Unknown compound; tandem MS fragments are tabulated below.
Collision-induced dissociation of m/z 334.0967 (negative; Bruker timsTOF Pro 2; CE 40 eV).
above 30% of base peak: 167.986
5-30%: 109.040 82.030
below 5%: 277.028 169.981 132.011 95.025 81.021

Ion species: [M-H]-
Deduce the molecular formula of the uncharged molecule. C16H18ClN3O3
Give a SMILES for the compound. CC(C)COc1ccc(NC(=O)Cn2cccnc2=O)cc1Cl
